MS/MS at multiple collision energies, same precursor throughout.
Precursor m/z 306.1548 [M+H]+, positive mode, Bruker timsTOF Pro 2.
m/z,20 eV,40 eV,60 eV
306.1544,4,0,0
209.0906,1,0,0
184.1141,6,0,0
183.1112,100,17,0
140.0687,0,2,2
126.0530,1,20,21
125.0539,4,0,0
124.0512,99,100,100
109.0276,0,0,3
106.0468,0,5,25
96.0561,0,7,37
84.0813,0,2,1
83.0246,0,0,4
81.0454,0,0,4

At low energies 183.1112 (C7H14F3N2+) dominates the spectrum; 124.0512 (C5H6N3O+) does so at high energies.
FRAGMENTS	183.1112 C7H14F3N2+, 126.0530 C4H7F3N+, 124.0512 C5H6N3O+, 106.0468 C4H6F2N+, 96.0561 C4H6N3+
FORMULA	C12H18F3N5O
SMILES	CC1CN(C(=O)Nc2ccn(C)n2)CCN1CC(F)(F)F
